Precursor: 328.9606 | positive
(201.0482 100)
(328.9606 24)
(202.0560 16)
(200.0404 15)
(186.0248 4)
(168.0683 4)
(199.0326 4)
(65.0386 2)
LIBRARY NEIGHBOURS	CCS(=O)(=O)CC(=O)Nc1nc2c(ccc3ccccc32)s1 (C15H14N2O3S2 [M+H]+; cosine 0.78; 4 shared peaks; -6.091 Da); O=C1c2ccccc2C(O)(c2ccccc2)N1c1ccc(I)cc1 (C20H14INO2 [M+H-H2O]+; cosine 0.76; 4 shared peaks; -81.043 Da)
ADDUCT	[M+H]+
FORMULA	C11H9IN2S
FRAGMENTS	202.0560 C11H10N2S+; 201.0482 C11H9N2S+; 200.0404 C11H8N2S+
NEUTRAL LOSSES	I (an iodine radical) to 202.0560; HI (hydrogen iodide) to 201.0482
SMILES	Cc1ccc(Sc2ncccc2I)nc1
INSTRUMENT	Orbitrap ID-X, MSn scans merged into one pseudo-MS2
COLLISION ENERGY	stepped or merged NCE 20/30/40/60
